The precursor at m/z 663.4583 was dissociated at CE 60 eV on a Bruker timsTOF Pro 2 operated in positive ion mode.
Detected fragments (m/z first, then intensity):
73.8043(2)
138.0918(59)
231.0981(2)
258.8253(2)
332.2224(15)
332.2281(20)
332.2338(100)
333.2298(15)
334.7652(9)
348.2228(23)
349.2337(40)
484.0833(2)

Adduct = [2M+H]+
Formula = C19H29N3O2
Smiles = C=CCC(=O)NC1CCC2CN(C(=O)C3CN4CCC3CC4)CC21
